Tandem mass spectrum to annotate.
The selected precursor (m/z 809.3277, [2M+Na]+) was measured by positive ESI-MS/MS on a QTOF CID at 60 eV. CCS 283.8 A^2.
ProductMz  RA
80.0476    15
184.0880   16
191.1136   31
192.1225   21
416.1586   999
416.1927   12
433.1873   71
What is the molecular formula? C22H23N3O4. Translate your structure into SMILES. c12ccccc1c(=O)n(-c1ccccc1)nc2C(=O)N1CCC(O)(COC)CC1.
